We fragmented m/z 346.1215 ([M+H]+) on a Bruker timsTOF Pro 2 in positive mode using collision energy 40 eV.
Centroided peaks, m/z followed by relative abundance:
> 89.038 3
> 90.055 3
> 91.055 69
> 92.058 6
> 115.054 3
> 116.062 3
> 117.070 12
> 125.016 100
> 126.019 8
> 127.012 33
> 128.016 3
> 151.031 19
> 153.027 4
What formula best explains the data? C19H20ClNO3
Give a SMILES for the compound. O=C(O)C(C)NC(=O)C(Cc1ccccc1)Cc1ccc(Cl)cc1
